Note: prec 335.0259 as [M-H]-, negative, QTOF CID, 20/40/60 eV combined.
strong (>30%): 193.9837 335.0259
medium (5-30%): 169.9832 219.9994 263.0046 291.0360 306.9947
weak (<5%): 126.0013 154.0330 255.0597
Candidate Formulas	C13H9FN4O4S (+1.0 ppm), C15H13ClN2O3S (-1.1 ppm), C7H15Cl2FN6O2S (-1.9 ppm), C8H16Cl2FN4O3P (+3.2 ppm), C9H11F3O10 (+8.2 ppm); 118 CHNOPSFCl formulas within 10 ppm
Formula	C15H13ClN2O3S
Precursor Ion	C15H12ClN2O3S-
Fragments	306.9947 C13H8ClN2O3S-, 291.0360 C14H12ClN2OS-, 263.0046 C12H8ClN2OS-, 255.0597 C14H11N2OS-, 193.9837 C9H5ClNS-
Smiles	O=C(NC1(C(=O)O)CCC1)c1csc(-c2ccc(Cl)cc2)n1
